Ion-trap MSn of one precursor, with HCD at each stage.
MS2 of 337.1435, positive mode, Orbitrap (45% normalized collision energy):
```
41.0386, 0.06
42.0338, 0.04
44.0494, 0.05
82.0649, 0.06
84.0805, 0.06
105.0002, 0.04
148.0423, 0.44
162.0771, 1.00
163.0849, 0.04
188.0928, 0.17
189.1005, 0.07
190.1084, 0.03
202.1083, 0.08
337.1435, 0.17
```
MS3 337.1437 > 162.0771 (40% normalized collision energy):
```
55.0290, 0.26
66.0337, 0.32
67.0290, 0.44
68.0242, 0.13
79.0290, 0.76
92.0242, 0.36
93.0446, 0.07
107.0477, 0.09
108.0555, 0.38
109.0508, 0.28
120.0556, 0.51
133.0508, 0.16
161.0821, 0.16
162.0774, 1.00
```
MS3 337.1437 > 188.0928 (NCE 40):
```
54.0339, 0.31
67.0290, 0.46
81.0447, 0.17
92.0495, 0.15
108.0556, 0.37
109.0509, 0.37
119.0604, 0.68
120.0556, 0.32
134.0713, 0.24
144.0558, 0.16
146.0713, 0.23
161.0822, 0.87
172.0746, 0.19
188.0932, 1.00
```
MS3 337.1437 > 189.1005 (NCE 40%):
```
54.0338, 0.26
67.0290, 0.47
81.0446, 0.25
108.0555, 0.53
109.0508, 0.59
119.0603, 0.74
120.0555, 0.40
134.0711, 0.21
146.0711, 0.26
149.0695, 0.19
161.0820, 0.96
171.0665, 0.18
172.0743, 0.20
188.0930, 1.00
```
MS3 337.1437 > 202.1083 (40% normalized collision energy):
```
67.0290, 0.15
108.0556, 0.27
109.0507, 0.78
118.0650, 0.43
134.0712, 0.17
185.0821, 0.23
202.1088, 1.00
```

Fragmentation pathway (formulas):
C14H21N6O2S+ -(C7H13NO2S)-> C7H8N5+
C14H21N6O2S+ -(C5H11NO2S)-> C9H10N5+
C14H21N6O2S+ -(C5H10NO2S)-> C9H11N5+
C14H21N6O2S+ -(C4H9NO2S)-> C10H12N5+
{"adduct": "[M+H]+", "formula": "C14H20N6O2S", "smiles": "Cc1cc(N2CC(CN(C)S(=O)(=O)C3CC3)C2)n2ncnc2n1"}
